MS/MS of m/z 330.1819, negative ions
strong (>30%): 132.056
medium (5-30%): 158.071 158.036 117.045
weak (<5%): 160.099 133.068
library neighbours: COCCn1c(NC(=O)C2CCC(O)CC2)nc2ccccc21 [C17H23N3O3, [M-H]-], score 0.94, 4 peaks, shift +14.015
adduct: [M-H]-
neutral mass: 331.1896
formula: C18H25N3O3
smiles: CCC1OCCCC1C(=O)Nc1nc2ccccc2n1CCOC
instrument: Bruker timsTOF Pro 2
collision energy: 60 eV
ccs: 183.0
